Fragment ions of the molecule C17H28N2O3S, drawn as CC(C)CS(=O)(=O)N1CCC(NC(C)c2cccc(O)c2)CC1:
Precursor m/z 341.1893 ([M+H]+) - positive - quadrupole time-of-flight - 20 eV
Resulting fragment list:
large (30-100%): 121.0650 [C8H9O+],204.1054 [C9H18NO2S+],221.1320 [C9H21N2O2S+]
medium (5-30%): 341.1897 [C17H29N2O3S+]
small (0-5%): 84.0813 [C5H10N+],150.0585 [C5H12NO2S+]
